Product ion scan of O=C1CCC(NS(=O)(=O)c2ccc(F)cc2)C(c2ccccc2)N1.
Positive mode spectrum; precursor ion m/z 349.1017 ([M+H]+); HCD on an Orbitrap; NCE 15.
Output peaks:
1) 146.0964 = 3 (C10H12N+)
2) 158.9913 = 11 (C6H4FO2S+)
3) 172.0759 = 8 (C11H10NO+)
4) 173.0838 = 17 (C11H11NO+)
5) 174.0916 = 24 (C11H12NO+)
6) 190.1102 = 100 (C11H14N2O+)
7) 304.0808 = 2 (C16H15FNO2S+)
8) 332.0755 = 29 (C17H15FNO3S+)
9) 349.1017 = 10 (C17H18FN2O3S+)
